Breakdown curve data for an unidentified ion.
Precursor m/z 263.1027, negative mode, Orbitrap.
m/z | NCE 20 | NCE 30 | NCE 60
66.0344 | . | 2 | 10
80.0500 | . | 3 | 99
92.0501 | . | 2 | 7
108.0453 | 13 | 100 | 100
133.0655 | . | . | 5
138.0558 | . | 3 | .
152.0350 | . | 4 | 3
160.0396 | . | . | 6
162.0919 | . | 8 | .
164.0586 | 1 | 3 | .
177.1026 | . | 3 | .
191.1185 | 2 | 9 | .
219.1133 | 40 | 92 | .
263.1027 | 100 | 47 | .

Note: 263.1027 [C13H15N2O4-] is the top peak at low CE, replaced by 108.0453 [C6H6NO-] once the energy is high.
What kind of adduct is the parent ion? [M-H]-. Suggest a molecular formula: C13H16N2O4. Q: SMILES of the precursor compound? Cn1ccc(C(=O)N2CCC(C(=O)O)CC2)cc1=O.
